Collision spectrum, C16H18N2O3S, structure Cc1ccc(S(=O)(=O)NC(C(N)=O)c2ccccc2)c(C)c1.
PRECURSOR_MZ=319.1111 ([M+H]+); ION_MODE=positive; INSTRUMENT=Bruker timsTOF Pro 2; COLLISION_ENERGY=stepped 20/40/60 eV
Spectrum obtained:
[77.039, 21] "C6H5+"; [79.055, 34] "C6H7+"; [103.055, 15] "C8H7+"; [105.070, 82] "C8H9+"; [106.066, 100] "C7H8N+"
[134.060, 60] "C8H8NO+"; [169.032, 30] "C8H9O2S+"; [274.090, 70] "C15H16NO2S+"
Collision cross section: 170.0
